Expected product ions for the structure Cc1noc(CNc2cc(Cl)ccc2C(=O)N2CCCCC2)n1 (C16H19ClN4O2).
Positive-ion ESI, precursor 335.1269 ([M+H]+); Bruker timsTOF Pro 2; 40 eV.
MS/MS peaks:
(85.0399,9) "C3H5N2O+"
(86.0967,17) "C5H12N+"
(98.0970,4)
(138.0110,4) "C7H5ClN+"
(166.0064,100) "C8H5ClNO+"
(181.0174,3) "C8H6ClN2O+"
(250.0385,5) "C11H9ClN3O2+"
CCS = 176.1
